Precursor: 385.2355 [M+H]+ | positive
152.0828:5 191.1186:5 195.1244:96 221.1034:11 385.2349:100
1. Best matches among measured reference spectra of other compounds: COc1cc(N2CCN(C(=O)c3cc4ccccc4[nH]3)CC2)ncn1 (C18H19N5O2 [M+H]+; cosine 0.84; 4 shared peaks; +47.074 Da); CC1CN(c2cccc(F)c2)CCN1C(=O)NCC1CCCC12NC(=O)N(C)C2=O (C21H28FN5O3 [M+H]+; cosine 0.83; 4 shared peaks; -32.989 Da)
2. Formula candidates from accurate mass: C11H30FN10O2P (+1.9 ppm), C18H33N4O3P (-2.1 ppm), C20H28N6O2 (+2.2 ppm); 51 CHNOPSFCl formulas within 10 ppm
3. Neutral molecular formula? C20H28N6O2
4. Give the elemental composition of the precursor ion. C20H29N6O2+
5. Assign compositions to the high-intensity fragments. 221.1034 C10H13N4O2+; 195.1244 C9H15N4O+; 191.1186 C11H15N2O+
6. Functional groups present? methoxy, urea, pyridine, piperazine, pyrimidine
7. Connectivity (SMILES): N1(C(=O)NCC(c2cccnc2)C(C)C)CCN(c2nccc(OC)n2)CC1
8. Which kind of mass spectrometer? Bruker timsTOF Pro 2
9. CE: 20 eV
10. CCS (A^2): 186.7
